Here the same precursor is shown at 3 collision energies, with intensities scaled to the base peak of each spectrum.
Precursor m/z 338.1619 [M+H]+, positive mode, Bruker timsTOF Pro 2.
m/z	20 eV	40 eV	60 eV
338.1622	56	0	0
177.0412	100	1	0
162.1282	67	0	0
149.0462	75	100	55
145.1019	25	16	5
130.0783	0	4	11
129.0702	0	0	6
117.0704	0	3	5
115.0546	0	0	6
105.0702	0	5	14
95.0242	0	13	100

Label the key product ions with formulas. 177.0412 C7H5N4O2+, 162.1282 C11H16N+, 149.0462 C6H5N4O+, 145.1019 C11H13+, 130.0783 C10H10+, 105.0702 C8H9+
Assigned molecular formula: C18H19N5O2
Predicted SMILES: Cc1ccccc1C1CCCN1C(=O)Cn1ncn2nccc2c1=O
